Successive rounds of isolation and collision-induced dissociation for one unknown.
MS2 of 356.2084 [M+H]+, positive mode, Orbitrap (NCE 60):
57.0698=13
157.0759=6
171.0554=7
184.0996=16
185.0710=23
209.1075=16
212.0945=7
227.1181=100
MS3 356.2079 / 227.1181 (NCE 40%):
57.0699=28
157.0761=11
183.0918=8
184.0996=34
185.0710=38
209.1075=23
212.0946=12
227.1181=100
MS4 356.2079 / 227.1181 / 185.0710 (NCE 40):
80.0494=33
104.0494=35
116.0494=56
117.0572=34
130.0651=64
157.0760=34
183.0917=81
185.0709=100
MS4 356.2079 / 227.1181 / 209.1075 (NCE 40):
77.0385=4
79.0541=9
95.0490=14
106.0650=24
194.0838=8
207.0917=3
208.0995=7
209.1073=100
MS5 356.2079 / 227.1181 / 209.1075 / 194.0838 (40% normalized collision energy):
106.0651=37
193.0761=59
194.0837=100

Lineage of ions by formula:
C19H26N5O2+, minus C5H11N3O gives C14H15N2O+, minus C3H6 gives C11H9N2O+
C19H26N5O2+, minus C5H11N3O gives C14H15N2O+, minus H2O gives C14H13N2+, minus CH3 gives C13H10N2+
MolecularFormula:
C19H25N5O2
Output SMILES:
CC(C)(C)c1nn(-c2ccccc2)cc1C(=O)NC1CCN(C(N)=O)C1
